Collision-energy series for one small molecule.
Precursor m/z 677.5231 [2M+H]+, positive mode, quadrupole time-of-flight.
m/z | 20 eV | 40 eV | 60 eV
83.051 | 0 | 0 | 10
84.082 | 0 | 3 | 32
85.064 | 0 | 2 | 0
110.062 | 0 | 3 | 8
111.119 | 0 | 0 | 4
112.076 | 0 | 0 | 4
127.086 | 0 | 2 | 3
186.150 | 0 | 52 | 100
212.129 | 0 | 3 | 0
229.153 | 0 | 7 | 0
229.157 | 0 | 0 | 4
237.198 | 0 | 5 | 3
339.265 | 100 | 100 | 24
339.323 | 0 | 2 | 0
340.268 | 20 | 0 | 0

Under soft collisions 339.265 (C19H35N2O3+) leads; under hard collisions 186.150 (C10H20NO2+) leads.
Label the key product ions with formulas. 339.265 C19H35N2O3+, 186.150 C10H20NO2+, 84.082 C5H10N+
Which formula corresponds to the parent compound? C19H34N2O3
Suggested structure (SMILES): CCC1CCCCC1NC(=O)N1CCC(OCC2CCOC2)CC1
